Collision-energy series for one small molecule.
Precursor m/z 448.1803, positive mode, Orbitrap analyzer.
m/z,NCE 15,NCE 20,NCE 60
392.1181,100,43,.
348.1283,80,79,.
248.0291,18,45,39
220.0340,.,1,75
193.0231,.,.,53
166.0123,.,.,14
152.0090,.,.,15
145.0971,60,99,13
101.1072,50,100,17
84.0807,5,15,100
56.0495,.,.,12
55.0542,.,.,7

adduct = [M+H]+
fragments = 248.0291 C11H7FN3OS+, 220.0340 C10H7FN3S+, 145.0971 C6H13N2O2+, 101.1072 C5H13N2+, 84.0807 C5H10N+, 56.0495 C3H6N+
formula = C21H26FN5O3S
smiles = CC(C)(C)OC(=O)NC1CCN(C(c2cccc(F)c2)c2sc3ncnn3c2O)CC1
